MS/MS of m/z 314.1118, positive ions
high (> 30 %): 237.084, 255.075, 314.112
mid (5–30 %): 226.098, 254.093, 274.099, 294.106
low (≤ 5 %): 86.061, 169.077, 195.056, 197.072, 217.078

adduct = [M+H]+
formula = C14H14F3N3O2
smiles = CNC(=O)C1CN(c2ccc(C(F)(F)F)c(C#N)c2)CCO1
instrument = Bruker timsTOF Pro 2
collision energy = 20 eV
ccs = 164.1
